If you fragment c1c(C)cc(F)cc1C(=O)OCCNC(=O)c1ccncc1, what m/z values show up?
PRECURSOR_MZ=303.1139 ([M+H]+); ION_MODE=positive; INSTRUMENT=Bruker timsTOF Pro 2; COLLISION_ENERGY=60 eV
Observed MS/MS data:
77.039 : 2 (C6H5+) | 78.034 : 26 (C5H4N+) | 79.042 : 91 (C5H5N+) | 83.029 : 20 | 92.049 : 2 | 93.058 : 20 | 94.065 : 97 | 96.044 : 6 | 104.049 : 8 | 106.029 : 5 | 109.045 : 100 (C7H6F+) | 121.076 : 37 (C7H9N2+) | 122.060 : 3 | 123.056 : 3 | 137.040 : 39 (C8H6FO+)
Collision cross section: 179.2
